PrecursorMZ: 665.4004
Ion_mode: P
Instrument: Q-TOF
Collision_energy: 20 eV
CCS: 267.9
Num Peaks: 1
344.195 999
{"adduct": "[2M+Na]+", "neutral_mass": "321.2052", "formula": "C17H27N3O3", "fragments": "344.195 C17H27N3NaO3+"}
